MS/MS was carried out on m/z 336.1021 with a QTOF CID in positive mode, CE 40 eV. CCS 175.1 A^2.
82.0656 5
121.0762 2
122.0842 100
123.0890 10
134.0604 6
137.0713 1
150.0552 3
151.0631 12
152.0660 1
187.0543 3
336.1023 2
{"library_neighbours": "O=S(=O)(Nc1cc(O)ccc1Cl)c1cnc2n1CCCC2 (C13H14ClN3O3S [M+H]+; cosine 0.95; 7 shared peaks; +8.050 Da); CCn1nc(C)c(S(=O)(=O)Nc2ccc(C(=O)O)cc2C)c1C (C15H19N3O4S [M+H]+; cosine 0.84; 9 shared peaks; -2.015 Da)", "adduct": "[M+H]+", "formula": "C15H17N3O4S", "fragments": "151.0631 C8H9NO2+, 134.0604 C8H8NO+, 122.0842 C7H10N2+", "smiles": "CN(c1ccc(C(=O)O)cc1)S(=O)(=O)c1cnc2n1CCCC2", "name": "4-{N-methyl-5H,6H,7H,8H-imidazo[1,2-a]pyridine-3-sulfonamido}benzoic acid"}
